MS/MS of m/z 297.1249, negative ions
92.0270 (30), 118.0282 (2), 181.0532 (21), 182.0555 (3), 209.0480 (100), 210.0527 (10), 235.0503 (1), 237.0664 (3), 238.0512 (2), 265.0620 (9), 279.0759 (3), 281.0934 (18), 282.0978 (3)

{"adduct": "[M-H]-", "candidate_formulas": "C8H20FN6O3P (+1.1 ppm), C17H18N2O3 (+1.5 ppm), C11H24Cl2N4O (-1.8 ppm), C13H22F3O2P (+4.1 ppm), C11H19N6O2P (+4.9 ppm); 34 CHNOPSFCl formulas within 10 ppm", "formula": "C17H18N2O3", "fragments": "281.0934 C16H13N2O3-, 237.0664 C14H9N2O2-, 209.0480 C13H7NO2-, 181.0532 C12H7NO-, 92.0270 C6H4O-", "smiles": "COc1ccc(C(=O)Nc2ccc(C(=O)N(C)C)cc2)cc1", "instrument": "Bruker timsTOF Pro 2", "collision_energy": "60 eV", "ccs": "180.6"}
